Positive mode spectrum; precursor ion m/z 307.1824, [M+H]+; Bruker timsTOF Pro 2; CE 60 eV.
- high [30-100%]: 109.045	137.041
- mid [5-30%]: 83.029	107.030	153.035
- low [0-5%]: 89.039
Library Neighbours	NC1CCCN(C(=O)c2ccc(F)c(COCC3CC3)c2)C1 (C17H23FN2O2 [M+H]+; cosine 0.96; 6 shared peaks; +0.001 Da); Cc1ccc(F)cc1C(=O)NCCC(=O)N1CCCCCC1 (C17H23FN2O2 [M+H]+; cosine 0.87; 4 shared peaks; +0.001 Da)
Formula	C17H23FN2O2
Fragments	153.035 C8H6FO2+, 137.041 C8H6FO+, 109.045 C7H6F+, 107.030 C7H4F+, 89.039 C7H5+
Diagnostic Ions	109.045 = fluorobenzyl
Smiles	NCC1CCN(C(=O)c2ccc(F)c(COCC3CC3)c2)C1
Name	1-(1-{3-[(cyclopropylmethoxy)methyl]-4-fluorobenzoyl}pyrrolidin-3-yl)methanamine
